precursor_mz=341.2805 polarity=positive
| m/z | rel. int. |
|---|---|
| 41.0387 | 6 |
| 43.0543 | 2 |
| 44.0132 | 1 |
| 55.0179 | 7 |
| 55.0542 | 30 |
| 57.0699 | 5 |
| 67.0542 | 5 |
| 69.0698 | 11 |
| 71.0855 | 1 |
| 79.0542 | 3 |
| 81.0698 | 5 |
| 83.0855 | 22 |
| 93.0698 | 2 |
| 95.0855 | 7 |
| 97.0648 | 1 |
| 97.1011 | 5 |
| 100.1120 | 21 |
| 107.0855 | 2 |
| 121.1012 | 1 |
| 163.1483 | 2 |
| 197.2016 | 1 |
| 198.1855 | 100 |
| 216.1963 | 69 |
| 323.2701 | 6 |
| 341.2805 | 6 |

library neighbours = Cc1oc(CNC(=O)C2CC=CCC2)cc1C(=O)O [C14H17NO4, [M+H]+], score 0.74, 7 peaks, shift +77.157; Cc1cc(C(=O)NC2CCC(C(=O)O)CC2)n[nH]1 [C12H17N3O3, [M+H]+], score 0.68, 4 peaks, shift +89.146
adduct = [M+H]+
formula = C19H36N2O3
precursor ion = C19H37N2O3+
fragments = 216.1963 C12H26NO2+, 198.1855 C12H24NO+, 100.1120 C6H14N+, 83.0855 C6H11+, 55.0542 C4H7+
smiles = O=C(O)CCCCCCCCCCCNC(=O)NC1CCCCC1
name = CUDA
instrument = Orbitrap ID-X, MSn scans merged into one pseudo-MS2
collision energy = NCE 20/30/40/60 merged
